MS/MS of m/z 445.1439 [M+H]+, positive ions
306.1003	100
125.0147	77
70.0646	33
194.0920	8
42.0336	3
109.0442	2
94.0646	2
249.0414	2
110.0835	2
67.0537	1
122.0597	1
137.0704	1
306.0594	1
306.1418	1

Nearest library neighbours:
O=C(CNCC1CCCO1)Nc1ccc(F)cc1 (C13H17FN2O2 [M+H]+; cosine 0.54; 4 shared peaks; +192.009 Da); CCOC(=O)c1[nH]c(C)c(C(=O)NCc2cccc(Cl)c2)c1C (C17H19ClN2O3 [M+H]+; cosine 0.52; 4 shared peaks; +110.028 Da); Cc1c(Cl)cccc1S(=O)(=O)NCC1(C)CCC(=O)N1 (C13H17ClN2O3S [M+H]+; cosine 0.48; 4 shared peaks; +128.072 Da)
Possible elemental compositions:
C22H22ClFN4O3 (+0.4 ppm), C14H28F4N2O5S2 (-2.1 ppm), C17H23Cl2FN8O (+2.3 ppm), C14H20F4N6O6 (-3.2 ppm), C23H22F6S (+4.5 ppm); 141 CHNOPSFCl formulas within 5 ppm
Formula:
C22H22ClFN4O3
Annotated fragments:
306.1003 C15H17ClN3O2+, 194.0920 C9H12N3O2+, 70.0646 C4H8N+
What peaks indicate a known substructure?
109.0442 = fluorobenzyl
Proposed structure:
O=C(CN1CCC2(CC1)NC(=O)N(Cc1ccc(Cl)cc1)C2=O)Nc1ccccc1F
Which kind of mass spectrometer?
Orbitrap ID-X
Collision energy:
NCE 60
